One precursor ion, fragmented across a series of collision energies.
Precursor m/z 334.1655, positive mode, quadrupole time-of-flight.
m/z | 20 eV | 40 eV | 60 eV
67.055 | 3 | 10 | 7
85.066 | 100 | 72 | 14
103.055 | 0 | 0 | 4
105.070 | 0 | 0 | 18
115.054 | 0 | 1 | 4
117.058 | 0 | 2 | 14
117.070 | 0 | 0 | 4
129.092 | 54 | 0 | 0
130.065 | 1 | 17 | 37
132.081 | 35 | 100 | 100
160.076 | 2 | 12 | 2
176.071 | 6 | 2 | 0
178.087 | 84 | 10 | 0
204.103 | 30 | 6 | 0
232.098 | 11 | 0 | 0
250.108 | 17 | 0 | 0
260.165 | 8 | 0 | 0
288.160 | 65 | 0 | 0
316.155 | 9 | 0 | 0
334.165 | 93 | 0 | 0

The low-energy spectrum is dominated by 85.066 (C5H9O+), the high-energy spectrum by 132.081 (C9H10N+).
1. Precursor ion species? [M+H]+
2. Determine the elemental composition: C18H23NO5
3. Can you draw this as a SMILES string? CC(OCC1CCCO1)C(=O)N1CCc2ccccc2C1C(=O)O
4. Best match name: 2-{2-[(oxolan-2-yl)methoxy]propanoyl}-1,2,3,4-tetrahydroisoquinoline-1-carboxylic acid
